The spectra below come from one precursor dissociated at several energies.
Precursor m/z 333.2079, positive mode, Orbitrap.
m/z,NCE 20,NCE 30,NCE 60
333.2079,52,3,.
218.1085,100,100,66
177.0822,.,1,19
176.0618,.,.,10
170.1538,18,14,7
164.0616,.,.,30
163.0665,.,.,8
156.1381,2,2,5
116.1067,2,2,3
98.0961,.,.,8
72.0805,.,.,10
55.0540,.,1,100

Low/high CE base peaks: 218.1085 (C12H13FN3+) / 55.0540 (C4H7+).
Q: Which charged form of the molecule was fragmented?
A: [M+H]+
Q: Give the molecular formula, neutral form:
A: C18H25FN4O
Q: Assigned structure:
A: CC1CN(C(C)(C)CNc2ncnc3ccc(F)cc23)CC(C)O1
